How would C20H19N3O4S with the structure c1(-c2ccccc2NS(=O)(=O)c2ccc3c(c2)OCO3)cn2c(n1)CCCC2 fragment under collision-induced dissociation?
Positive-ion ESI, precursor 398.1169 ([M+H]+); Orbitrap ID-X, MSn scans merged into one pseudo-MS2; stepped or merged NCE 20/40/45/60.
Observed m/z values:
Peak m/z   I (%)
398.117    10
213.126    100
212.118    23
197.107    21
184.087    3
172.087    2
169.076    9
156.068    4
145.076    11
142.065    3
132.068    15
131.060    12
118.065    2
117.057    7
104.049    7
82.065     4
55.054     10
